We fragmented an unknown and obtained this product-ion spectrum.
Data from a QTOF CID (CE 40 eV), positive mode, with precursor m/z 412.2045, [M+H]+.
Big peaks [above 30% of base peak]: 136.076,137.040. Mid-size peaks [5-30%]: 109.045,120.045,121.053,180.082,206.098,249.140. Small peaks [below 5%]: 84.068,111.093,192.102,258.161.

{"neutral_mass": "411.1958", "precursor_ion": "C23H27FN3O3+", "fragments": "249.140 C14H18FN2O+; 180.082 C10H11FNO+; 137.040 C8H6FO+; 136.076 C8H10NO+; 121.053 C7H7NO+", "diagnostic_ions": "109.045 = fluorobenzyl", "formula": "C23H26FN3O3", "rdbe": "12", "groups": "amide; lactam; methoxy; tertiary amine; benzene ring; piperazine; aryl fluoride", "name": "3-[4-(3-fluoro-4-methylbenzoyl)piperazin-1-yl]-1-(2-methoxyphenyl)pyrrolidin-2-one", "smiles": "COc1ccccc1N1CCC(N2CCN(C(=O)c3ccc(C)c(F)c3)CC2)C1=O"}
